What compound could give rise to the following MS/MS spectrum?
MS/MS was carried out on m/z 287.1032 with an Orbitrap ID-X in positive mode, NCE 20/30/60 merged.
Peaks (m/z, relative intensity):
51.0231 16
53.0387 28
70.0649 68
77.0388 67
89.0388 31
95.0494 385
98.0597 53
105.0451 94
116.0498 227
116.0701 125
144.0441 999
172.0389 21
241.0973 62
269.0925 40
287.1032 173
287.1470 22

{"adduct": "[M+H]+", "neutral_mass": "286.0954", "precursor_ion": "C15H15N2O4+", "fragments": "144.0441 C9H6NO+, 116.0701 C5H10NO2+, 116.0498 C8H6N+, 105.0451 C6H5N2+, 70.0649 C4H8N+", "diagnostic_ions": "77.0388 = phenyl; 70.0649 = pyrrolinium (proline/pyrrolidine immonium)", "formula": "C15H14N2O4", "rdbe": "10", "groups": "carboxylic acid, amide, benzene ring, pyrrolidine", "smiles": "o1nc(-c2ccccc2)cc1C(=O)N1CCC(C(=O)O)C1"}
